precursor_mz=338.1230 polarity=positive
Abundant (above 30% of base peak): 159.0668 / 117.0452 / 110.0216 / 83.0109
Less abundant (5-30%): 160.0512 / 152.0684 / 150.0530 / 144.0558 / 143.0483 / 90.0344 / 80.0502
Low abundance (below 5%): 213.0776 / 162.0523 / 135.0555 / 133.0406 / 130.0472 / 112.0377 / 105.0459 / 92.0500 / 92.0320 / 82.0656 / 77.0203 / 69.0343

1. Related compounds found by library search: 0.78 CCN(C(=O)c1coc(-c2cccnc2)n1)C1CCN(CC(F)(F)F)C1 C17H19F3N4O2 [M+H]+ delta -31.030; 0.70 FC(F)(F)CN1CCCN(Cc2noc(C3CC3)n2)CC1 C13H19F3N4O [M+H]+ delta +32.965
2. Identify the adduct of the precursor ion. [M+H]+
3. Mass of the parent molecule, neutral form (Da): 337.1150
4. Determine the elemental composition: C15H14F3N5O
5. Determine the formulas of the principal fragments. 159.0668 C8H7N4+, 152.0684 C6H9F3N+, 117.0452 C7H5N2+, 110.0216 C3H3F3N+, 83.0109 C2H2F3+
6. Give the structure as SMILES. o1nc(-c2nccc3[nH]ccc23)nc1C1CCN(CC(F)(F)F)C1
7. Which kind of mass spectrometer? Bruker timsTOF Pro 2
8. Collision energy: 60 eV
9. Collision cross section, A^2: 173.9
